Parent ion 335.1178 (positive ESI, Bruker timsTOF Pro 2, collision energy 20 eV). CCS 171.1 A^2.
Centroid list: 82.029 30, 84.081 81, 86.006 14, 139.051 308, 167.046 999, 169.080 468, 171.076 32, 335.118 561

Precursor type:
[M+H]+
What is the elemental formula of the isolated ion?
C15H19N4O3S+
Assign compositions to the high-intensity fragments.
169.080 C8H13N2S+, 167.046 C7H7N2O3+, 139.051 C6H7N2O2+, 84.081 C5H10N+
Which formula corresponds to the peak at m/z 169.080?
C8H13N2S+
Empirical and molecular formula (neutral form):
C15H18N4O3S
rdbe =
9
Identify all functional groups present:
amide, piperidine, thiazole, pyrimidine
In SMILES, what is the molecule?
C1CCC(c2nccs2)N(C(=O)Cn2ccc(=O)n(C)c2=O)C1
